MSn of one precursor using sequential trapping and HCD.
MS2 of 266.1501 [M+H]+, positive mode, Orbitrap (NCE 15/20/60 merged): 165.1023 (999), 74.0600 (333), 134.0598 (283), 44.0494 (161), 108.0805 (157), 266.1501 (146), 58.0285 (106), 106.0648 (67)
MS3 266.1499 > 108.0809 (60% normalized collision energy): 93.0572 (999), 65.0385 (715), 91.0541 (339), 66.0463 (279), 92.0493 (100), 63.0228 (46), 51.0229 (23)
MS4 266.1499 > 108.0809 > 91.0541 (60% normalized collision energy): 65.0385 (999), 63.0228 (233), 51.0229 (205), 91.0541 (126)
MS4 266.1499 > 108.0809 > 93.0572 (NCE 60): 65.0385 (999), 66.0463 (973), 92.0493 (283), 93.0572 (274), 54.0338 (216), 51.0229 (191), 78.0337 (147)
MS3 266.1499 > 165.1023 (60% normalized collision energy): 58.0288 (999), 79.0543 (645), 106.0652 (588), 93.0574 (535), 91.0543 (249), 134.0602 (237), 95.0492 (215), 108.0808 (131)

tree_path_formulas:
C13H20N3O3+ -(C6H10N2O3)-> C7H10N+ -(H3N)-> C7H7+
C13H20N3O3+ -(C6H10N2O3)-> C7H10N+ -(CH3)-> C6H7N+
C13H20N3O3+ -(C4H7NO2)-> C9H13N2O+
Write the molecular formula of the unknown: C13H19N3O3. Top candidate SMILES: c1(C)cc(C(=O)NC)ccc1NC(=O)C(N)COC.
